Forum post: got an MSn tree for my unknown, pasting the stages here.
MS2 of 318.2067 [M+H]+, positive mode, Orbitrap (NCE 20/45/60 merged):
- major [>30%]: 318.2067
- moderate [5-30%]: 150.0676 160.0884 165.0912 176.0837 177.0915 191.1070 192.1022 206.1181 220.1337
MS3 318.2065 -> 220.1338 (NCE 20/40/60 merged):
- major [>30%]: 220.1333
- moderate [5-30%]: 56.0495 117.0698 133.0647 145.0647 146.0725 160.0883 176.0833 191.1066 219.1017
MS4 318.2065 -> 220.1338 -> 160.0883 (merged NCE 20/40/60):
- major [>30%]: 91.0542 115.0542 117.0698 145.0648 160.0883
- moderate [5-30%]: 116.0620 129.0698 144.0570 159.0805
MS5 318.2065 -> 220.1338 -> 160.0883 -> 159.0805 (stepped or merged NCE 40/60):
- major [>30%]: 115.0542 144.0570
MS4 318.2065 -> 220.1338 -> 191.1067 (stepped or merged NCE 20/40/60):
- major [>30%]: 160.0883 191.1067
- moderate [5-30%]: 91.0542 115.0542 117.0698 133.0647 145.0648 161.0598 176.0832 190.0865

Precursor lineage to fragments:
C19H28NO3+ -(C6H10O)-> C13H18NO2+ -(C2H6NO)-> C11H12O+ -(H)-> C11H11O+
C19H28NO3+ -(C6H10O)-> C13H18NO2+ -(CH3N)-> C12H15O2+
formula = C19H27NO3
class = Tetrahydroisoquinolines
smiles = COc1cc2c(cc1OC)C1CC(=O)C(CC(C)C)CN1CC2
